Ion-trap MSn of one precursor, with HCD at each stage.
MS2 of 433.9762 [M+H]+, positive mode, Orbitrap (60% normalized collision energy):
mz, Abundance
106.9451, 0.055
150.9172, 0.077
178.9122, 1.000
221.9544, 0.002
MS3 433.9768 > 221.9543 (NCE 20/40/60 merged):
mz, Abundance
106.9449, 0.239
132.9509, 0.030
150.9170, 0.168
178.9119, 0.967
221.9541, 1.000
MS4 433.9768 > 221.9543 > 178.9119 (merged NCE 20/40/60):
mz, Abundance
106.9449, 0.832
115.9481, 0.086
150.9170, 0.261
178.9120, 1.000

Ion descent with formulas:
C16H12Cl2F2N3OS2+ -(C9H6F2N2S)-> C7H6Cl2NOS+ -(C2H5N)-> C5HCl2OS+
{"formula": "C16H11Cl2F2N3OS2", "smiles": "O=C(c1cc(Cl)sc1Cl)N1CCN(c2nc3c(F)cc(F)cc3s2)CC1"}
